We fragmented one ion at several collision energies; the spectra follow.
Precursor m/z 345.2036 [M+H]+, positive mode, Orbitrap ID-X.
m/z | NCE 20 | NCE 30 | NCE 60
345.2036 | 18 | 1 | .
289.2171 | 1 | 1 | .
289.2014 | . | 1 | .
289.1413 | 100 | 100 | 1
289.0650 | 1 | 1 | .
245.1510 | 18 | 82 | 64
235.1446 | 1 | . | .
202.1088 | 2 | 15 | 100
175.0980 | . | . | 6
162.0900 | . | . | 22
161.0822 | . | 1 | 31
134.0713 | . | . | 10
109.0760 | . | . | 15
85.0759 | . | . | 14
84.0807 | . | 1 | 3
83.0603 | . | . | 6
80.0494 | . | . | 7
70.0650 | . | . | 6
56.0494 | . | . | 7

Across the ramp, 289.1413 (C13H17N6O2+) is the base peak at the low end and 202.1088 (C10H12N5+) at the high end.
Fragments: 289.1413 C13H17N6O2+, 245.1510 C12H17N6+, 202.1088 C10H12N5+, 162.0900 C8H10N4+, 161.0822 C8H9N4+, 109.0760 C6H9N2+, 85.0759 C4H9N2+
Formula: C17H24N6O2
Smiles: Cn1cc(-c2cncc(N3CCN(C(=O)OC(C)(C)C)CC3)n2)cn1
